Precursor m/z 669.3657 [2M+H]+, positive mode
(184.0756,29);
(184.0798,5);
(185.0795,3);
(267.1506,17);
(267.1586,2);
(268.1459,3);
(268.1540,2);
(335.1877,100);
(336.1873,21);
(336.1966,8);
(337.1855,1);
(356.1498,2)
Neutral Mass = 334.1794
Formula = C20H22N4O
Smiles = Cc1ccc2nc(C)cc(C(=O)N3CCCC(n4ccnc4)C3)c2c1
Instrument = Bruker timsTOF Pro 2
Collision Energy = 20/40/60 eV combined
Ccs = 252.3
